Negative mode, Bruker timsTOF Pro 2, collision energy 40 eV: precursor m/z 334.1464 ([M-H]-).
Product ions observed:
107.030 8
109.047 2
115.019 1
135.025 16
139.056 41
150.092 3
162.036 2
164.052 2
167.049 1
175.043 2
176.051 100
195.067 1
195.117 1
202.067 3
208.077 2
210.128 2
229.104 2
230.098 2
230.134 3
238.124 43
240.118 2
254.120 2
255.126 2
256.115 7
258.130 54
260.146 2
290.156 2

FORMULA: C18H22FNO4
SMILES: COCc1cc(C(=O)N2C(C(=O)O)CC3CCCCC32)ccc1F
